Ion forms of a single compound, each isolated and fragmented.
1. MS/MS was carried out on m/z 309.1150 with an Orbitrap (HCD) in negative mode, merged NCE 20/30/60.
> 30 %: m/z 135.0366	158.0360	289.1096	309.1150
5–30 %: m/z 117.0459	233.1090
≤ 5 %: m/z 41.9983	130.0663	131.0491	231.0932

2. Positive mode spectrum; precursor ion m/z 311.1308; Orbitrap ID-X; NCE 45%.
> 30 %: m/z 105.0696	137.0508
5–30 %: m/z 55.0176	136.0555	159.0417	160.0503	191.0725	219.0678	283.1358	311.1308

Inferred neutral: 310.1223 from 309.1150 as [M-H]-, 310.1235 from 311.1308 as [M+H]+
Identify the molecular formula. C17H15FN4O. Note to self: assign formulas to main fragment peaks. from the [M+H]+ precursor, 283.1358 C16H16FN4+, 219.0678 C10H8FN4O+, 191.0725 C9H8FN4+, 105.0696 C8H9+. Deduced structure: Cc1ccc(Cc2n[nH]c(Nc3ccccc3F)nc2=O)cc1.
